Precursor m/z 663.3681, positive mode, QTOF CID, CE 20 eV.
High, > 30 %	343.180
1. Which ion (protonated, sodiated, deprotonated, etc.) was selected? [2M+Na]+
2. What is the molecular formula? C18H25FN2O2
3. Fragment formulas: 343.180 C18H25FN2NaO2+
